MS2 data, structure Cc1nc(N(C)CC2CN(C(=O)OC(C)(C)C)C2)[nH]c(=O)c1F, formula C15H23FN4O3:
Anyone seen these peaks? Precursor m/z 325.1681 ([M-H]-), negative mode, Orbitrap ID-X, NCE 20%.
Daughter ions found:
high [over 30%]: [41.998 [CNO-], 251.094]
mid [5 to 30%]: [325.168 [C15H22FN4O3-], 73.065 [C4H9O-], 127.031]
low [up to 5%]: [208.088, 57.034 [C3H5O-], 156.057, 196.089]
